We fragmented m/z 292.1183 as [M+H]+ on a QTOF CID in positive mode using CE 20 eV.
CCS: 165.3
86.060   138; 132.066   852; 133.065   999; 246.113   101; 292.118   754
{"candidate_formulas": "C15H17NO5 (+1.2 ppm), C16H21NS2 (-1.8 ppm), C8H14FN7O4 (+6.5 ppm), C13H16F3NO3 (+9.6 ppm); 27 CHNOPSFCl formulas within 10 ppm", "formula": "C15H17NO5", "fragments": "133.065 C9H9O+, 132.066 C5H10NO3+, 86.060 C4H8NO+", "groups": "carboxylic acid; amide; benzene ring; morpholine", "smiles": "C(=O)(Cc1ccc2c(c1)CCO2)N1CCOC(C(=O)O)C1"}
